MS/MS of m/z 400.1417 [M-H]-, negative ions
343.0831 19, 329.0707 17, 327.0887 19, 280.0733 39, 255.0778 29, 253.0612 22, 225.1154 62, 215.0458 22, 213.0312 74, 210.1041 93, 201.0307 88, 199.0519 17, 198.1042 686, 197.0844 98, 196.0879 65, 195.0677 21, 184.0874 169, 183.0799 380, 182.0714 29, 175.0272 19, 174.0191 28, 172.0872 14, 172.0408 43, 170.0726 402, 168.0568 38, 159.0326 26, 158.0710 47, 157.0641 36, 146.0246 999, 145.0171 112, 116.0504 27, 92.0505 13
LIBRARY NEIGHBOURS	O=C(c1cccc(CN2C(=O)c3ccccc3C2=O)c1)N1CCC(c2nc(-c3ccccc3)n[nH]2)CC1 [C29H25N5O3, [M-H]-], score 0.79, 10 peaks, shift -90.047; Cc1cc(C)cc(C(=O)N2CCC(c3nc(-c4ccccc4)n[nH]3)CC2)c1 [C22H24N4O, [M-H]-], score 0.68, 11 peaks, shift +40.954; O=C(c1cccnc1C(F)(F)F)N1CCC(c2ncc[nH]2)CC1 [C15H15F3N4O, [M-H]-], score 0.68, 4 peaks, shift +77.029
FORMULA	C22H19N5O3
SMILES	O=C1NC(=O)c2cc(C(=O)N3CCC(c4nc(-c5ccccc5)n[nH]4)CC3)ccc21
INSTRUMENT	Bruker timsTOF Pro 2
COLLISION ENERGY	60 eV
CCS	207.0
